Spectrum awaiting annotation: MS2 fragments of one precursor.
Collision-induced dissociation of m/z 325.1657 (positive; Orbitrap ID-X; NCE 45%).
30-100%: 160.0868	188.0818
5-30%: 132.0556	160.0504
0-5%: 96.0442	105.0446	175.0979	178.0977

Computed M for [M+H]+: 325.1657 - 1.0073 = 324.1584
Mass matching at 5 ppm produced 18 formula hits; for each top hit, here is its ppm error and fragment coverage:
C18H20N4O2 -0.6 ppm, 100%
C11H17FN10O +4.1 ppm, 100%
C15H21FN4O3 -4.1 ppm, 100%
Fragment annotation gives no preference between C18H20N4O2 and C11H17FN10O; C18H20N4O2 is the formula (-0.6 ppm, RDBE 11).
Assign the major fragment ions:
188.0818 C10H10N3O+, loss of C8H11NO
175.0979 C9H11N4+, loss of C9H10O2
160.0868 C9H10N3+, loss of C9H11NO2
160.0504 C8H6N3O+, loss of C10H15NO
132.0556 C7H6N3+, loss of C11H15NO2
Everything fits c1cc(NC(=O)c2cc3cnn(CC)c3nc2C)cc(OCC)c1, a C18H20N4O2 molecule.
